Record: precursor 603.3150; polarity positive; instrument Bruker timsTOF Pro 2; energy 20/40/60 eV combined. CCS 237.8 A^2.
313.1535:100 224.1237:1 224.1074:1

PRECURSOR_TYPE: [2M+Na]+. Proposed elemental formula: C16H22N2O3. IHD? 7. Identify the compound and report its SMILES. COCC1(C(N)=O)CCCN1Cc1ccc2c(c1)CCO2.
